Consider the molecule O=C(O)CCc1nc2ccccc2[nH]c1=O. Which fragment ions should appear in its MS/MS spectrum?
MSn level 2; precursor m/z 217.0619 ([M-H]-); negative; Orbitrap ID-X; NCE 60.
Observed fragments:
strong (>30%): 130.0538 [C8H6N2-] 158.0489 [C9H6N2O-]
medium (5-30%): 117.0461 [C7H5N2-] 132.0331 143.0617 [C9H7N2-] 145.0774 [C9H9N2-] 162.0438 171.0568 [C10H7N2O-] 173.0724 [C10H9N2O-]
